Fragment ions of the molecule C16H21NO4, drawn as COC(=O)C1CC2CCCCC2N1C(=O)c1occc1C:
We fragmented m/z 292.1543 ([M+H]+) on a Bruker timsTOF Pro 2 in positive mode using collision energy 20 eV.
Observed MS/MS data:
major: 232.134. moderate: 109.029 126.056 182.118 292.155. minor: 107.086 135.081 260.129.
Collision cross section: 164.1
